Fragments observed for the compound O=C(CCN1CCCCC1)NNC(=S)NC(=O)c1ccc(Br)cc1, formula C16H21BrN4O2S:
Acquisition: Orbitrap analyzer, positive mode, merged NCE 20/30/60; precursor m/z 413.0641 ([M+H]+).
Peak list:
ProductMz & int & Annotation \\
413.0644 & 65 & C16H22BrN4O2S+ \\
379.0769 & 23 &  \\
214.1011 & 250 & C9H16N3OS+ \\
172.1446 & 121 & C8H18N3O+ \\
98.0962 & 999 & C6H12N+ \\
70.0647 & 37 & C4H8N+ \\
